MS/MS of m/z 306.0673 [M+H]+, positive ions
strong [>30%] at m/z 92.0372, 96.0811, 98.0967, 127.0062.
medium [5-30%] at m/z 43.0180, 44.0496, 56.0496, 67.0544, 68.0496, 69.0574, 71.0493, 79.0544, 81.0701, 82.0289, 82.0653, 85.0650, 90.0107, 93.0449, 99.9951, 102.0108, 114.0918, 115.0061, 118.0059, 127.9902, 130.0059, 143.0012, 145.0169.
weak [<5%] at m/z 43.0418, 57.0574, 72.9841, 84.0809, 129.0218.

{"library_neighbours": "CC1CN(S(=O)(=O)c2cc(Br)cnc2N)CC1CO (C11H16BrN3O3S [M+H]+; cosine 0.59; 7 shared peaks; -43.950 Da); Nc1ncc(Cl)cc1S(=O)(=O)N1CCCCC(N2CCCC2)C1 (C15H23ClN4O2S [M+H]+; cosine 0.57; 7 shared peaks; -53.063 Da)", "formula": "C11H16ClN3O3S", "precursor_ion": "C11H17ClN3O3S+", "smiles": "Nc1ncc(Cl)cc1S(=O)(=O)N1CCCC(O)CC1", "instrument": "Orbitrap ID-X", "collision_energy": "60% (normalized)"}
